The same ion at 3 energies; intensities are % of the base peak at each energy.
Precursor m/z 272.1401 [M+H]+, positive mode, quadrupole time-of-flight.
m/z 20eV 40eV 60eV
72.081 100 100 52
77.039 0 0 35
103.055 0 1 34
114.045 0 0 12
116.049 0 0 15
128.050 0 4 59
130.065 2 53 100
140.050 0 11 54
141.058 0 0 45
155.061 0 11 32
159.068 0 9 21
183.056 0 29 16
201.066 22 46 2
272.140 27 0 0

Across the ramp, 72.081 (C4H10N+) is the base peak at the low end and 130.065 (C9H8N+) at the high end.
Q: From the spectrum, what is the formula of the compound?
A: C15H17N3O2
Q: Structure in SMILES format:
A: c1(CNC(=O)N(C)C2CC2)cc(=O)[nH]c2ccccc12
